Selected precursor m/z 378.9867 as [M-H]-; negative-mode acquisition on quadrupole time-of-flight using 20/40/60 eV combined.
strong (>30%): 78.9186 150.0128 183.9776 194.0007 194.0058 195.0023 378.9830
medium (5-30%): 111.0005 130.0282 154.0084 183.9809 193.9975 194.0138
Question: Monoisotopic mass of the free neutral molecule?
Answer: 379.9927
Question: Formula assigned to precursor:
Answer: C16H13BrClN2O2-
Question: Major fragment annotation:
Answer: 194.0007 C9H5ClNO2-, 183.9776 C7H7BrN-, 150.0128 C8H5ClN-, 111.0005 C6H4Cl-, 78.9186 Br-
Question: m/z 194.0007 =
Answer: C9H5ClNO2-
Question: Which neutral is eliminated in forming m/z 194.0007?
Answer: C7H8BrN
Question: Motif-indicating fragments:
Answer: 78.9186 = bromide
Question: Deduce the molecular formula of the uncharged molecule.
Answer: C16H14BrClN2O2
Question: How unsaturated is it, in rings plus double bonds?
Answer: 10
Question: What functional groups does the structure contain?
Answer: amide; benzene ring; aryl chloride; aryl bromide
Question: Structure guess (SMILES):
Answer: C(NC(=O)c1ccc(Cl)cc1)C(=O)Nc1ccc(Br)cc1C
